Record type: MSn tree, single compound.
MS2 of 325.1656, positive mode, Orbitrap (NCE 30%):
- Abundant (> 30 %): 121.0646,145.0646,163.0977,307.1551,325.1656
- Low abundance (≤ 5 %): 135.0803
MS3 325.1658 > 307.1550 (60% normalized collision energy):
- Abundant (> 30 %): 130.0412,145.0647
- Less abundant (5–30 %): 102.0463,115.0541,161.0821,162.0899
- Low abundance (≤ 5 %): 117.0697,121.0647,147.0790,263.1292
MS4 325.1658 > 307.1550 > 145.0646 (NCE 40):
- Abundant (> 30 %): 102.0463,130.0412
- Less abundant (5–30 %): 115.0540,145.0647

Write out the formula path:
C18H21N4O2+ -(H2O)-> C18H19N4O+ -(C8H10N4)-> C10H9O+
1. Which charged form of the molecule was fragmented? [M+H]+
2. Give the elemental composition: C18H20N4O2
3. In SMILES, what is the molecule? CCc1nc2c(NC(=O)CCc3ccc(OC)cc3)cccn2n1
4. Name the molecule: N-{2-ETHYL-[1,2,4]TRIAZOLO[1,5-A]PYRIDIN-8-YL}-3-(4-METHOXYPHENYL)PROPANAMIDE
